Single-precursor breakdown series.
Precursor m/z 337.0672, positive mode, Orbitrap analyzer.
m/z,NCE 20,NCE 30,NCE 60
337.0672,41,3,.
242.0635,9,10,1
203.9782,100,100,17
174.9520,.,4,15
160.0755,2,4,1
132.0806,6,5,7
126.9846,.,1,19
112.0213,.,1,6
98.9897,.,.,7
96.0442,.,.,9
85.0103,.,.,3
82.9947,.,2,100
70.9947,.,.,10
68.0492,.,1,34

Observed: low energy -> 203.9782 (C6H6NO3S2+) base peak; high energy -> 82.9947 (C4H3S+) base peak.
What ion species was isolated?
[M+H]+
Formula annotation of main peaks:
203.9782 C6H6NO3S2+, 174.9520 C5H3O3S2+, 82.9947 C4H3S+
Give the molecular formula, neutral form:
C15H16N2O3S2
Structure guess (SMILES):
c1sc(C(=O)N2CCc3cccc(C)c32)cc1S(=O)(=O)NC
